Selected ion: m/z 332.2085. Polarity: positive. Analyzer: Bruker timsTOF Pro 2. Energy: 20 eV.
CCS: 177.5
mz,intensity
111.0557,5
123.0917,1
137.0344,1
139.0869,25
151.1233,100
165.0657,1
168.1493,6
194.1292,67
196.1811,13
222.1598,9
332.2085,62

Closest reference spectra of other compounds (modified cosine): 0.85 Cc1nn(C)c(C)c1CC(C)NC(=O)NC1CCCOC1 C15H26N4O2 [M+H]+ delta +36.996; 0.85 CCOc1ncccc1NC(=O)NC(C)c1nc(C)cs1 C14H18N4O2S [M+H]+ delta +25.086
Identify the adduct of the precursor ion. [M+H]+
What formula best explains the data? C17H25N5O2
Double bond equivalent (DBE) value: 8
Putative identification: 1-(2-ethoxypyridin-3-yl)-3-[1-(1,3,5-trimethyl-1H-pyrazol-4-yl)propan-2-yl]urea
Any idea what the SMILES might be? CCOc1ncccc1NC(=O)NC(C)Cc1c(C)nn(C)c1C
